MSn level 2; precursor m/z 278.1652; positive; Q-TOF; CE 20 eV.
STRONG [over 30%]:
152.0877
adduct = [M+H]+
candidate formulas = C10H23N5O2S (+2.4 ppm), C15H20FN3O (-4.0 ppm), C13H25FNO2P (-10.0 ppm); 10 CHNOPSFCl formulas within 10 ppm
formula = C15H20FN3O
precursor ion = C15H21FN3O+
groups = aniline nitrogen; benzene ring; aryl fluoride
smiles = CCN(Cc1nc(C(C)(C)C)no1)c1cccc(F)c1
name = N-[(3-tert-butyl-1,2,4-oxadiazol-5-yl)methyl]-N-ethyl-3-fluoroaniline
